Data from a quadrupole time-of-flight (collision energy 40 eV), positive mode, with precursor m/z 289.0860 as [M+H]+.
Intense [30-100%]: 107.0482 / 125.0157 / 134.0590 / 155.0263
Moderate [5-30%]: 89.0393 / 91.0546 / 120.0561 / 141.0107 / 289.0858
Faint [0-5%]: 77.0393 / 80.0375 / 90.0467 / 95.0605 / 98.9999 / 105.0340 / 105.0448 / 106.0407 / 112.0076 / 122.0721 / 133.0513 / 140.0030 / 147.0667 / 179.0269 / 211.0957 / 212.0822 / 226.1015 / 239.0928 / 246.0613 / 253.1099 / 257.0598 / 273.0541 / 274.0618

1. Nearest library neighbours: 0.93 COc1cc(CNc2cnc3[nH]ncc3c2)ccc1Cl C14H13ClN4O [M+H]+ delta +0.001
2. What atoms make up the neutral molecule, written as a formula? C14H13ClN4O
3. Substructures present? methoxy, benzene ring, pyridine, pyrazole, aryl chloride
4. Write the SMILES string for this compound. O(C)c1cc(Cl)cc(CNc2cnc3[nH]ncc3c2)c1
